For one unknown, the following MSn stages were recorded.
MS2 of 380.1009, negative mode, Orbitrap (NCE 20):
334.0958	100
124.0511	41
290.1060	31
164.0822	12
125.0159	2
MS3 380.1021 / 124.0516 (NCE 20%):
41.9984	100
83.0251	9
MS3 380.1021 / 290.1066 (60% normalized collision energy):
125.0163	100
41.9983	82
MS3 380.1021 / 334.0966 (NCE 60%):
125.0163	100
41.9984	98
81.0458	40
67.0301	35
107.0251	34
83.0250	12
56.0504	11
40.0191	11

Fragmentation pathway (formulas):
C17H19ClN3O5-, minus C12H13ClO4 gives C5H6N3O-
C17H19ClN3O5-, minus C2H2O4 gives C15H17ClN3O-
C17H19ClN3O5-, minus CH2O2 gives C16H17ClN3O3-
Precursor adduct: [M+HCOO]-
Provide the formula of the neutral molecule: C16H18ClN3O3
Structure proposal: c1(Cl)ccccc1CC(C)(C)NC(=O)Cn1ccc(C(=O)O)n1
